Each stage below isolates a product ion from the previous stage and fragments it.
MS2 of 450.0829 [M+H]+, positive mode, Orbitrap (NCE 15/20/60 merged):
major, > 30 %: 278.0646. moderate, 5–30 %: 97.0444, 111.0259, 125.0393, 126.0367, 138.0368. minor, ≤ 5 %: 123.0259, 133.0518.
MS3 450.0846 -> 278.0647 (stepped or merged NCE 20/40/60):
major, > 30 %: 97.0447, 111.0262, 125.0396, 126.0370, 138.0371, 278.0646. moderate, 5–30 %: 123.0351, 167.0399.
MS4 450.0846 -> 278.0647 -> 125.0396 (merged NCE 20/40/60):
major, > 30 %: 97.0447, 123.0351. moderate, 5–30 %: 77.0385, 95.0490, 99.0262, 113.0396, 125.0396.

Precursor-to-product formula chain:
C21H21FNO5S2+ -(C7H8O3S)-> C14H13FNO2S+ -(C7H7NOS)-> C7H6FO+
What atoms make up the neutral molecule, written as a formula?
C21H20FNO5S2
Any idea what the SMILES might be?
COc1ccc(S(=O)(=O)C(CNC(=O)COc2ccccc2F)c2cccs2)cc1
